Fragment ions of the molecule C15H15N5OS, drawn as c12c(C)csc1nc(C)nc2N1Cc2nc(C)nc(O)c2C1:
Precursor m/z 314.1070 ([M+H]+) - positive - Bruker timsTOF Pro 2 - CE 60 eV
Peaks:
# S, over 30%
136.0223 149.0174 163.0320 227.0510 228.0583
# M, 5 to 30%
80.0501 107.0603 138.0244 138.0379 143.0613 165.0480 170.0710 171.0804 180.0584 190.0437 204.0585 211.0984 213.0383 226.0429 239.0919
CCS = 174.4
